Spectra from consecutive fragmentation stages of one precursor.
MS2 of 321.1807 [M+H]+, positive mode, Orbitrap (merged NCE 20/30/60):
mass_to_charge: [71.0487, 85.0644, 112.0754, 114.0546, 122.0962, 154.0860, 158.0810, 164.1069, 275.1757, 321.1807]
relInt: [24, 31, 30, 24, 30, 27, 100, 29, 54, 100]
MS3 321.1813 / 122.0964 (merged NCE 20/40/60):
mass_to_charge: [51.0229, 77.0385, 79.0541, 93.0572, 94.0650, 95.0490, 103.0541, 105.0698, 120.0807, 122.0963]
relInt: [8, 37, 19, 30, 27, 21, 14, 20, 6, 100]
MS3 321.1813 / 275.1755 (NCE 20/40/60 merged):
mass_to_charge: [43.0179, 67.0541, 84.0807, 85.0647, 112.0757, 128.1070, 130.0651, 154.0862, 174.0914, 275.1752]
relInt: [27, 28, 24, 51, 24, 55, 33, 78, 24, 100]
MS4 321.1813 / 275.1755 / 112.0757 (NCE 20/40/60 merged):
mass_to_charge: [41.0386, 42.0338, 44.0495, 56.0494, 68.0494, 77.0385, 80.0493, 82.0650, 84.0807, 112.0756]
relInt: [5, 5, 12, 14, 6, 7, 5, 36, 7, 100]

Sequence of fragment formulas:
C17H25N2O4+, minus C9H13NO4 gives C8H12N+
C17H25N2O4+, minus CH2O2 gives C16H23N2O2+, minus C10H13NO gives C6H10NO+
Predicted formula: C17H24N2O4
Assigned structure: O=C(CC(NCC1CCCO1)C(=O)O)Nc1ccccc1CC
